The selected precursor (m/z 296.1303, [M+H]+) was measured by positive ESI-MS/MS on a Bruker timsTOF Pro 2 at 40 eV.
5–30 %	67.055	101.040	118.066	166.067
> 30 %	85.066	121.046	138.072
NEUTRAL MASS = 295.1220
CANDIDATE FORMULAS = C15H18FNO4 (+3.5 ppm), C15H21NO3S (-4.0 ppm), C9H19FN5O3P (+7.0 ppm), C10H18F5NO3 (+7.9 ppm); 25 CHNOPSFCl formulas within 10 ppm
FORMULA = C15H18FNO4
SMILES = O=C(NCC(C(=O)O)c1ccc(F)cc1)C1CCCCO1
